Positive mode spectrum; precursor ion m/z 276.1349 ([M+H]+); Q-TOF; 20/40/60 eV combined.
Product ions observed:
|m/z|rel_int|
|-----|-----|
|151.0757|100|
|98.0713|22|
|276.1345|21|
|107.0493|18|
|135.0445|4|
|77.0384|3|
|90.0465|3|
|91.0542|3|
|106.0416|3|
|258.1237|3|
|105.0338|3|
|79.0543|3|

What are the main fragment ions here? 151.0757 C9H11O2+; 135.0445 C8H7O2+; 107.0493 C7H7O+; 98.0713 C4H8N3+; 77.0384 C6H5+. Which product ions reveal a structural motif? 107.0493 = hydroxybenzyl, 91.0542 = benzyl/tropylium, 77.0384 = phenyl. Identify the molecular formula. C14H17N3O3. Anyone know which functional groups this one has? amide, methoxy, benzene ring, pyrazole. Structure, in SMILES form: COc1ccc(CC(=O)Nc2ccn(C)n2)cc1OC. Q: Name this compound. 2-(3,4-dimethoxyphenyl)-N-(1-methyl-1H-pyrazol-3-yl)acetamide.
